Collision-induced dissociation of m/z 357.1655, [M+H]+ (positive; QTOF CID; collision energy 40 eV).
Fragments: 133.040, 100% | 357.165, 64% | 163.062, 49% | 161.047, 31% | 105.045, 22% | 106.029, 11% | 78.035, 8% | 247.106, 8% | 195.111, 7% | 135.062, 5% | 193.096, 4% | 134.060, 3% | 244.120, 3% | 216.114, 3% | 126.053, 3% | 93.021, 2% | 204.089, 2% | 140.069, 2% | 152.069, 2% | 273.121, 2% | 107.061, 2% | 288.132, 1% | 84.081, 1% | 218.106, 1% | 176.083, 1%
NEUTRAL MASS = 356.1572
PRECURSOR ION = C15H20F3N6O+
FRAGMENTS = 244.120 C12H14N5O+; 195.111 C8H14F3N2+; 193.096 C8H12F3N2+; 163.062 C7H7N4O+; 161.047 C7H5N4O+; 134.060 C8H8NO+
FORMULA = C15H19F3N6O
RDBE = 8
GROUPS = amide, tertiary amine, pyridine, trifluoromethyl
SMILES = CC1CN(CC(F)(F)F)CCN(C(=O)c2cnc3c(c2)nnn3C)C1
